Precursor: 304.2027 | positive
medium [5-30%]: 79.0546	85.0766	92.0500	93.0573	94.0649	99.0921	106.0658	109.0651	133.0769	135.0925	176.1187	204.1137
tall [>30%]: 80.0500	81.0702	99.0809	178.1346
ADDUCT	[M+H]+
FORMULA	C17H25N3O2
FRAGMENTS	178.1346 C10H16N3+; 99.0921 C5H11N2+; 99.0809 C6H11O+; 81.0702 C6H9+; 80.0500 C5H6N+
SMILES	c1cnccc1CN1CCN(C(=O)C2(O)CCCCC2)CC1
INSTRUMENT	Bruker timsTOF Pro 2
COLLISION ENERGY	40 eV
CCS	179.3
